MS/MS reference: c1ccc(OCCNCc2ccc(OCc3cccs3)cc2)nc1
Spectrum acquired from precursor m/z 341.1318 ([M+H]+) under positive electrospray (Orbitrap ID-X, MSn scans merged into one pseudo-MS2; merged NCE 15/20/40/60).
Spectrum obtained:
x=44.9793; abundance=8
x=53.0385; abundance=17
x=97.0105; abundance=100; ann=C5H5S+
x=203.0526; abundance=22; ann=C12H11OS+
x=246.0950; abundance=6; ann=C14H16NOS+
x=341.1322; abundance=3; ann=C19H21N2O2S+
